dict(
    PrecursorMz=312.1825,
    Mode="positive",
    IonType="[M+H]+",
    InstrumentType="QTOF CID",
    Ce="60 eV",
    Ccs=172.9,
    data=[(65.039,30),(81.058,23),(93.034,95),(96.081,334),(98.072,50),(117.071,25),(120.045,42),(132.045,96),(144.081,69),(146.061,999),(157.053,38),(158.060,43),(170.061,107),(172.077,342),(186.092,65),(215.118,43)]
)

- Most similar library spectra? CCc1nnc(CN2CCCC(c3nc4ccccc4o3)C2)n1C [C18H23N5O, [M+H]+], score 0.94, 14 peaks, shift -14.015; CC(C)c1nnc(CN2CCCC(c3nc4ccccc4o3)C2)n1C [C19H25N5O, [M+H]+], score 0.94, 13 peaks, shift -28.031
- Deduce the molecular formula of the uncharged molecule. C17H21N5O
- What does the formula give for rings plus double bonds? 10
- Any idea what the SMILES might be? Cc1nnc(CN2CCCC(c3nc4ccccc4o3)C2)n1C
